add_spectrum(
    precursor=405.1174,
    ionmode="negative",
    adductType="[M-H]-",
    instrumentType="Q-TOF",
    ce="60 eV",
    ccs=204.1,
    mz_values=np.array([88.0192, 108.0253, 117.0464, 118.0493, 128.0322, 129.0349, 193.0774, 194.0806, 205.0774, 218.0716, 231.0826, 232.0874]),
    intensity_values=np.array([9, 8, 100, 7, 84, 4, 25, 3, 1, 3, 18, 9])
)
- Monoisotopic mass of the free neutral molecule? 406.1241
- Assigned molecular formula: C22H16F2N4O2
- Ion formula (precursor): C22H15F2N4O2-
- Can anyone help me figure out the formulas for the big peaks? 193.0774 C13H9N2-, 128.0322 C6H4F2N-, 117.0464 C7H5N2-
- Connectivity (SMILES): O=C(CNC(=O)c1ccc(-n2cnc3ccccc32)cc1)Nc1ccc(F)c(F)c1
- Proper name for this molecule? 2-{[4-(1H-1,3-benzodiazol-1-yl)phenyl]formamido}-N-(3,4-difluorophenyl)acetamide
